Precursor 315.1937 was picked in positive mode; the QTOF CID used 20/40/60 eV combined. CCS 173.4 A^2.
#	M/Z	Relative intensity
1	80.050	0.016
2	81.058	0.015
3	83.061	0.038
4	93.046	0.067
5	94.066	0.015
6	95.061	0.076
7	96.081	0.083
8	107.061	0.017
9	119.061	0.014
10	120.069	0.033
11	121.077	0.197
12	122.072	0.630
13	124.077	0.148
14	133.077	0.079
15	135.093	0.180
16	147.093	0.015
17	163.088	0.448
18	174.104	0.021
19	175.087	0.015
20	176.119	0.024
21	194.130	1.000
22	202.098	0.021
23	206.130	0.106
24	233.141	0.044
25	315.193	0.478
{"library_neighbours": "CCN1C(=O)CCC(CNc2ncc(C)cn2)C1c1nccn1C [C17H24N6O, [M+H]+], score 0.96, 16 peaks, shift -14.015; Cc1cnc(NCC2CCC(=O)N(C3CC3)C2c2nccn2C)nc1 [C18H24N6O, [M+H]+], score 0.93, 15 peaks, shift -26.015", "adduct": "[M+H]+", "neutral_mass": "314.1855", "candidate_formulas": "C13H23FN6O2 (-0.7 ppm), C16H22N6O (+2.9 ppm), C20H26O3 (-5.6 ppm), C13H26N6OS (-7.8 ppm), C15H29F3OS (-8.6 ppm); 23 CHNOPSFCl formulas within 10 ppm", "formula": "C16H22N6O", "precursor_ion": "C16H23N6O+", "fragments": "194.130 C10H16N3O+, 163.088 C9H11N2O+, 135.093 C8H11N2+, 122.072 C6H8N3+, 121.077 C7H9N2+", "smiles": "n1cc(C)cnc1NCC1CCC(=O)N(C)C1c1nccn1C"}
